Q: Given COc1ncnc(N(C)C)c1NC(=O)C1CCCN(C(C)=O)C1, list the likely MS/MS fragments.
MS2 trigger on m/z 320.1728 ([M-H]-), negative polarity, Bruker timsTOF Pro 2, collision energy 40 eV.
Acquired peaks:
**dominant, >30%** 217.1089 179.0582 187.0620
**intermediate, 5-30%** 202.0869 201.0779 149.0473 246.1333 187.0692 164.0316 123.0427 137.0451 186.0678
Collision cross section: 199.9
